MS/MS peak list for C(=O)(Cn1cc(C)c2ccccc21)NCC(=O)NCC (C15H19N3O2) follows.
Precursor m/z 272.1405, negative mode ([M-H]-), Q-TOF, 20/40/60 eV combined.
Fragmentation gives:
99.0571 / 0.16; 101.0726 / 0.42; 127.0517 / 0.91; 130.0665 / 1.00; 170.0603 / 0.10; 201.1031 / 0.02; 272.1410 / 0.95
CCS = 169.2
